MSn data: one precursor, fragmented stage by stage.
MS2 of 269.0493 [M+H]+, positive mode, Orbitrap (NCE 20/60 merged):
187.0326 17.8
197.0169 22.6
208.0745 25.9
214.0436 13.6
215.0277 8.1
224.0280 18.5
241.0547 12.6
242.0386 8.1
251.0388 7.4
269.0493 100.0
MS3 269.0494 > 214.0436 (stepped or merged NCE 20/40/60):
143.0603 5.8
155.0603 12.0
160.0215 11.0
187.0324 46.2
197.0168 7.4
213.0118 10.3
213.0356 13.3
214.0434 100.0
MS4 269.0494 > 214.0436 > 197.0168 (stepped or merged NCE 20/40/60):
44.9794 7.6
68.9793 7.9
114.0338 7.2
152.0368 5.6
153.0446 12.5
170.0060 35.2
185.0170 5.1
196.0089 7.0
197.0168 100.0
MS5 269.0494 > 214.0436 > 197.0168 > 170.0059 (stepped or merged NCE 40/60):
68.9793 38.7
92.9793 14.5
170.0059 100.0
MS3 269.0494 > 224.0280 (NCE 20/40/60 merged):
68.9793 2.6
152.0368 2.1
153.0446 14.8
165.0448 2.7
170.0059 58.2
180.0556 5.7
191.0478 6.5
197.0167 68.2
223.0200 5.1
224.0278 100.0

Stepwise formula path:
C13H9N4OS+ -(C2HNO)-> C11H8N3S+ -(H3N)-> C11H5N2S+ -(CHN)-> C10H4NS+
C13H9N4OS+ -(CH3NO)-> C12H6N3S+
What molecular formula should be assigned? C13H8N4OS. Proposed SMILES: O=C1Nc2ccc3ncsc3c2C1=Cc1cnc[nH]1.
